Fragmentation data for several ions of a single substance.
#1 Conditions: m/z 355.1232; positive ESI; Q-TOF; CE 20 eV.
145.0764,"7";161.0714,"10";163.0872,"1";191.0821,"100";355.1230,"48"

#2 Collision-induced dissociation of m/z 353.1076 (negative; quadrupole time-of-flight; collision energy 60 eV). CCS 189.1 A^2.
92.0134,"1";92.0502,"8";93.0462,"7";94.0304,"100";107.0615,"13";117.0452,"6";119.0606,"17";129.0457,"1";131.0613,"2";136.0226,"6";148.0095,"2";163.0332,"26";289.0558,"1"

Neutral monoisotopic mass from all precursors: 354.1159 from 355.1232 as [M+H]+, 354.1149 from 353.1076 as [M-H]-.
Elemental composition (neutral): C18H18N4O2S
List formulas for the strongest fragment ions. from the [M-H]- precursor, 163.0332 C8H7N2S-; 119.0606 C7H7N2-; 117.0452 C7H5N2-; 107.0615 C6H7N2-; 93.0462 C5H5N2-
Structure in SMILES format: C1CN(c2ncccc2C(=O)Nc2ccc3nc(C)sc3c2)CCO1
Compound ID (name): N-(2-methyl-1,3-benzothiazol-6-yl)-2-(morpholin-4-yl)pyridine-3-carboxamide
